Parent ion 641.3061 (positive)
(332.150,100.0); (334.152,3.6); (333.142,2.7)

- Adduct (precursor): [2M+Na]+
- Monoisotopic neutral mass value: 309.1590
- Deduce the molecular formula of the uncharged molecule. C17H19N5O
- Index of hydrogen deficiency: 11
- Instrument: Bruker timsTOF Pro 2
- Which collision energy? 40 eV
- CCS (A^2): 285.3
